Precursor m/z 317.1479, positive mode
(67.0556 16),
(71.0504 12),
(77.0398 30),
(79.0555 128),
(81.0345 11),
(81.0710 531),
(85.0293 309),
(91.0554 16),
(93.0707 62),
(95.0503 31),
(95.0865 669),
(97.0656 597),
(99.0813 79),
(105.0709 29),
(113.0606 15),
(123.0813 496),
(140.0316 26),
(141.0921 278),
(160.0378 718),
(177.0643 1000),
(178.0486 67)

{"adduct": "[M+H]+", "candidate_formulas": "C15H19F3N2O2 (+2.4 ppm), C10H17F5N6 (-9.1 ppm), C13H27F2O2PS (-9.9 ppm); 42 CHNOPSFCl formulas within 10 ppm", "formula": "C15H19F3N2O2", "fragments": "177.0643 C7H8F3N2+; 160.0378 C7H5F3N+; 95.0865 C7H11+", "groups": "amide, pyridine, trifluoromethyl", "smiles": "O=C(CCC1CCCCO1)NCc1cccc(C(F)(F)F)n1", "name": "3-(oxan-2-yl)-N-{[6-(trifluoromethyl)pyridin-2-yl]methyl}propanamide", "instrument": "Bruker timsTOF Pro 2", "collision_energy": "40 eV", "ccs": "172.8"}
